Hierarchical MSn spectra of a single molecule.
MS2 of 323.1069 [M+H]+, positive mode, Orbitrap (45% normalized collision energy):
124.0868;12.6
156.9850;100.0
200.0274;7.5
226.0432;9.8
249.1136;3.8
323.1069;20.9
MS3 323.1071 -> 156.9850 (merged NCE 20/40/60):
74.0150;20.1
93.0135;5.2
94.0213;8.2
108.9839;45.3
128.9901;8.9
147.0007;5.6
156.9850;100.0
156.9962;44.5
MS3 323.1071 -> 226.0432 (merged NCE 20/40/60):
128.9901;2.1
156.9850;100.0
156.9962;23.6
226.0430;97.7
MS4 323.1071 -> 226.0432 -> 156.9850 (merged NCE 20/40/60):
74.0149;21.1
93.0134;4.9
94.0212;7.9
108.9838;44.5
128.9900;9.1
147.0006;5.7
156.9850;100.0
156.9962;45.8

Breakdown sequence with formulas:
C15H17ClFN4O+ -(C8H14N4)-> C7H3ClFO+
C15H17ClFN4O+ -(C4H7N3)-> C11H10ClFNO+ -(C4H7N)-> C7H3ClFO+
Formula: C15H16ClFN4O
Smiles: Cn1ccnc1N1CCN(C(=O)c2c(F)cccc2Cl)CC1
